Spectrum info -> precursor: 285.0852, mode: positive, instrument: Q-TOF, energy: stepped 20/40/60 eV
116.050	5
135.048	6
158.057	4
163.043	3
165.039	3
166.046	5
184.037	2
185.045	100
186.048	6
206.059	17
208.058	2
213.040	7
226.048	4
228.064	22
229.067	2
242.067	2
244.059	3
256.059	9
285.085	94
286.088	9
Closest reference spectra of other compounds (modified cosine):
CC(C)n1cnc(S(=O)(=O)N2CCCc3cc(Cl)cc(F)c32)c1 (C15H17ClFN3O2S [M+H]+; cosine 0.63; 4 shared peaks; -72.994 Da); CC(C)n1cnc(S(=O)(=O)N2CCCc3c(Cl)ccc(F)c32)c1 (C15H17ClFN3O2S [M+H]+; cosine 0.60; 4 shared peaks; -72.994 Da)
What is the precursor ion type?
[M+H]+
State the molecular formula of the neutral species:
C13H11F3N2O2
Give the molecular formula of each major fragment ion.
256.059 C12H9F3NO2+, 228.064 C11H9F3NO+, 226.048 C11H7F3NO+, 213.040 C10H6F3NO+, 185.045 C9H6F3N+
Tentative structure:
c1cc(OC)cc2c(C(F)(F)F)c(C(=O)NC)cnc12
